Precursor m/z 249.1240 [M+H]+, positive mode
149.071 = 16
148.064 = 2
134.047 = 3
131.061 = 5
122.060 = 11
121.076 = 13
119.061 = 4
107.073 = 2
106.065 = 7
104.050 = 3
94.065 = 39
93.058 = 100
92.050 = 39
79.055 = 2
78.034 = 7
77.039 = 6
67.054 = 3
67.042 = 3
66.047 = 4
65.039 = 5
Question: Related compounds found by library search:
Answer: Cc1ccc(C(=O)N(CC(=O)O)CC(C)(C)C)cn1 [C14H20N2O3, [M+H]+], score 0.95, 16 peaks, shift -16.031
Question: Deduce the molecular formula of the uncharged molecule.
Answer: C13H16N2O3
Question: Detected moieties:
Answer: carboxylic acid, amide, pyridine
Question: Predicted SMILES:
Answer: Cc1cncc(C(=O)N(CC(=O)O)CC2CC2)c1
Question: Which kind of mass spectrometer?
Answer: Bruker timsTOF Pro 2
Question: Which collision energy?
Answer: 60 eV
Question: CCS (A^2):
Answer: 160.7
